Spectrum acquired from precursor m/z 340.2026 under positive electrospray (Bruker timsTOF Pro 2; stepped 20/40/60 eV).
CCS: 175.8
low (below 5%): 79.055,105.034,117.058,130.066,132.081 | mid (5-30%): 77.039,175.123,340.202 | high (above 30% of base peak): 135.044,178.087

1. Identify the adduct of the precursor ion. [M+H]+
2. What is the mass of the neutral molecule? 339.1947
3. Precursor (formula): C20H26N3O2+
4. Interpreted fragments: 178.087 C10H12NO2+; 175.123 C11H15N2+; 135.044 C8H7O2+; 132.081 C9H10N+; 130.066 C9H8N+; 105.034 C7H5O+; 79.055 C6H7+; 77.039 C6H5+
5. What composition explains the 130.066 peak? C9H8N+
6. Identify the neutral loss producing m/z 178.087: C10H14N2
7. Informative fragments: 77.039 = phenyl
8. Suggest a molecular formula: C20H25N3O2
9. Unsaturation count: 10
10. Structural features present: tertiary amine; benzene ring; pyridine; pyrrolidine
11. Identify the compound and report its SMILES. CN(Cc1cccc2c1OCO2)CC1CCN(C)C1c1cccnc1
